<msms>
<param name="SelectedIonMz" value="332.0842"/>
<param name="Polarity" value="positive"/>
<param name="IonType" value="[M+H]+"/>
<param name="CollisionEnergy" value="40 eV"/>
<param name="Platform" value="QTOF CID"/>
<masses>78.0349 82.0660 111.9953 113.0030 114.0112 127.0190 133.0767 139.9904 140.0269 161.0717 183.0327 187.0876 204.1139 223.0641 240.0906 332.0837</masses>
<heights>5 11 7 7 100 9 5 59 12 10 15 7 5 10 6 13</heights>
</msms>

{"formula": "C13H18ClN3O3S", "smiles": "C1(NS(=O)(=O)CC)CCN(C(=O)c2ccncc2Cl)CC1", "name": "N-[1-(3-chloropyridine-4-carbonyl)piperidin-4-yl]ethane-1-sulfonamide"}
